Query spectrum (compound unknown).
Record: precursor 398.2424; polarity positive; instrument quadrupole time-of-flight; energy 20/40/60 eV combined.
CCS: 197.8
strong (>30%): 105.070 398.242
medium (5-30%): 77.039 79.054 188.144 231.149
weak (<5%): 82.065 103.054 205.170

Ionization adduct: [M+H]+. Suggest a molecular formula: C21H30F3N3O. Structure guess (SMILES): Cc1ccccc1CN1CCC(NC(=O)NC2CCC(C(F)(F)F)CC2)CC1.
